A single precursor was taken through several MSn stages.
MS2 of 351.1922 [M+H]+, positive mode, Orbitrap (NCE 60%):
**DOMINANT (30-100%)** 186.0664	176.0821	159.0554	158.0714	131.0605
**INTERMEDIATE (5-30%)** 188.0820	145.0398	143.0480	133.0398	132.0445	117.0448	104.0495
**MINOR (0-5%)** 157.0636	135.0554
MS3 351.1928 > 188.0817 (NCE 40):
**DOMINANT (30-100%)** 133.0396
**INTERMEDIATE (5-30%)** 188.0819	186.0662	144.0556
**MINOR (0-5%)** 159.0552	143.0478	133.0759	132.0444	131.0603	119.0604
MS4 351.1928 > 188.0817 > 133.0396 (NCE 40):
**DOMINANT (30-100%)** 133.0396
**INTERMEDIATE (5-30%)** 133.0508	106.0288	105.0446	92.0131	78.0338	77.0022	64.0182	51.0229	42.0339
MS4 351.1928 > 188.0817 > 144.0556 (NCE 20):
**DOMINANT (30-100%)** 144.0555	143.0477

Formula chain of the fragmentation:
C19H23N6O+ -(C9H13N3)-> C10H10N3O+ -(C3H5N)-> C7H5N2O+
C19H23N6O+ -(C9H13N3)-> C10H10N3O+ -(C2H4O)-> C8H6N3+
Question: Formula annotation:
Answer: C19H22N6O
Question: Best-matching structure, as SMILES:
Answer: Cn1cc(-c2ncccc2C(=O)N2CCC(c3ccnn3C)CC2)cn1
Question: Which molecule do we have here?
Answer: 2-(1-methyl-1H-pyrazol-4-yl)-3-[4-(1-methyl-1H-pyrazol-5-yl)piperidine-1-carbonyl]pyridine
